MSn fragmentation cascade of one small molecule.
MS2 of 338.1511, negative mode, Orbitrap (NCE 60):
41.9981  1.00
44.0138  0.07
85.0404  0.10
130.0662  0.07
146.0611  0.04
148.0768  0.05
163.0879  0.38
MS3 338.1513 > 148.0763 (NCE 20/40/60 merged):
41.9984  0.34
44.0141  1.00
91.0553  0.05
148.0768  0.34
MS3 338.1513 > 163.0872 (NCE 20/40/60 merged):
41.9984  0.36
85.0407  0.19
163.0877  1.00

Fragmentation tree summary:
C19H20N3O3- -(C10H10N2O2)-> C9H10NO-
C19H20N3O3- -(C10H9NO2)-> C9H11N2O-
{"adduct": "[M-H]-", "formula": "C19H21N3O3", "smiles": "O=C(NCCNC(=O)c1ccccc1)NC1c2ccccc2CC1O"}
